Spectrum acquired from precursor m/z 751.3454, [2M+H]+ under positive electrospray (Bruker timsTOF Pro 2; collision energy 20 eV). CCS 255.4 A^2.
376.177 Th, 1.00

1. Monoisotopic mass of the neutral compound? 375.1695
2. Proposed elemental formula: C21H21N5O2
3. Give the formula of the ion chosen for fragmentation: C42H43N10O4+
4. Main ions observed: 376.177 C21H22N5O2+
